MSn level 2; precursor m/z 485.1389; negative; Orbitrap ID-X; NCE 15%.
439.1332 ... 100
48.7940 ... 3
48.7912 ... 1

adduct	[M+HCOO]-
formula	C23H24N2O5S
fragments	439.1332 C23H23N2O5S-
neutral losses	CH2O2 (formic acid from the adduct) to 439.1332
smiles	COc1ccc(OC)c(NS(=O)(=O)c2ccc(NC(=O)CCc3ccccc3)cc2)c1
